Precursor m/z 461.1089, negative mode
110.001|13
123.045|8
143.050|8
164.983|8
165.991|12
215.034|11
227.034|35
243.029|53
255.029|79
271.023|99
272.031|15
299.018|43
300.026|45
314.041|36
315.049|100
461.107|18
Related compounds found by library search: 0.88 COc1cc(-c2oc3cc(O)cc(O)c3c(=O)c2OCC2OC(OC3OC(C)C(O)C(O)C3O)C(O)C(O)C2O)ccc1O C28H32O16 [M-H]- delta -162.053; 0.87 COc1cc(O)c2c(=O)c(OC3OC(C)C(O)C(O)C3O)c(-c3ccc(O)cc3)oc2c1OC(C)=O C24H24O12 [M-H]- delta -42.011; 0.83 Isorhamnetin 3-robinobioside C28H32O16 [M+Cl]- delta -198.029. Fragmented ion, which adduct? [M-H]-. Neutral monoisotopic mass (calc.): 462.1162. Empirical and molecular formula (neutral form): C22H22O11. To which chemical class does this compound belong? Flavonoid glycosides. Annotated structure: OC1C(C)OC(Oc2c(-c3ccc(O)cc3)oc3c(O)c(OC)cc(O)c3c2=O)C(O)C1O. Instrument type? Orbitrap ID-X, MSn scans merged into one pseudo-MS2. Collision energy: stepped or merged NCE 20/30/40/60.
